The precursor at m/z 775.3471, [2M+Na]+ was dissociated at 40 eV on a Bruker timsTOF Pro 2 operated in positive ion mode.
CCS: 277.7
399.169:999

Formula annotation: C23H24N2O3
Can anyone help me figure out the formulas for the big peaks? 399.169 C23H24N2NaO3+
